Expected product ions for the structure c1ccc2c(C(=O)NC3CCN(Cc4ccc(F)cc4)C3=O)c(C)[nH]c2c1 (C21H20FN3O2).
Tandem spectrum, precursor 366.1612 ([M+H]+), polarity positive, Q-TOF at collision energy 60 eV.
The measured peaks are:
158.0605=1.00, 137.1075=0.03, 130.0656=0.52, 128.0504=0.03, 103.0544=0.14, 77.0388=0.05
